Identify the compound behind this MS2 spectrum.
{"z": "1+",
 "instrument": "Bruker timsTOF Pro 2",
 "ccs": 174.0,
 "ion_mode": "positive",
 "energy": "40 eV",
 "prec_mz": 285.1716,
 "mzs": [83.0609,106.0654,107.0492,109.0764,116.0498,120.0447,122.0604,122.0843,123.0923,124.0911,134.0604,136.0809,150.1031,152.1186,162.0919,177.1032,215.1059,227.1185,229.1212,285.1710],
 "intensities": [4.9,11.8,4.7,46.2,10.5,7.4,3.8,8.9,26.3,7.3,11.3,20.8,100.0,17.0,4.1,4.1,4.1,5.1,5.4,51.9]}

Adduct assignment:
[M+H]+
State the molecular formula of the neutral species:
C16H20N4O
Output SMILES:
c1c(C)nc(C)nc1N1CCN(c2ccc(O)cc2)CC1
